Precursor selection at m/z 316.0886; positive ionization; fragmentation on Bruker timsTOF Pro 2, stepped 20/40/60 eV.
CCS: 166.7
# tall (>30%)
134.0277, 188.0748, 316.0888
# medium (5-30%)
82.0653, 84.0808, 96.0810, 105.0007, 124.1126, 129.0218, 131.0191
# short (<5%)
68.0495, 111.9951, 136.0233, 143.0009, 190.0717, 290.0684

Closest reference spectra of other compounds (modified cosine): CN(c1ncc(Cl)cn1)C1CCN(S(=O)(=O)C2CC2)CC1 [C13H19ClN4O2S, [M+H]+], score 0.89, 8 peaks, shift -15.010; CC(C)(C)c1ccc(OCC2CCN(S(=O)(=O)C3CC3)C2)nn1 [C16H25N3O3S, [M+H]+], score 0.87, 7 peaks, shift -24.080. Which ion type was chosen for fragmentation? [M+H]+. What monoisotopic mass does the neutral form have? 315.0808. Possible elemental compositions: C13H18ClN3O2S (+1.6 ppm), C9H17NO11 (+3.7 ppm), C8H18FN5O3S2 (-6.9 ppm), C12H15FN3O4P (+9.2 ppm); 57 CHNOPSFCl formulas within 10 ppm. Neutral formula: C13H18ClN3O2S. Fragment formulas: 188.0748 C8H14NO2S+, 134.0277 C4H8NO2S+, 129.0218 C5H6ClN2+, 111.9951 C5H3ClN+, 105.0007 C3H5O2S+, 84.0808 C5H10N+, 82.0653 C5H8N+. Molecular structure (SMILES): O=S(=O)(C1CC1)N1CCC(Nc2ccc(Cl)cn2)CC1.
